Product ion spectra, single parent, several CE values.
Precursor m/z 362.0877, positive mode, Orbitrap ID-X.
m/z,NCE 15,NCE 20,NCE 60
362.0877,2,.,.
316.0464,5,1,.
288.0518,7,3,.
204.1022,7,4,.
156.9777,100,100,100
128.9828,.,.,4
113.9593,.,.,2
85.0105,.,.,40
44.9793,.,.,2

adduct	[M+H]+
formula	C18H19NO3S2
class	Organic acids and derivatives > Carboxylic acids and derivatives > Amino acids, peptides, and analogues
smiles	CCOC(=O)C1Cc2ccccc2CN1C(=O)c1ccc(SC)s1
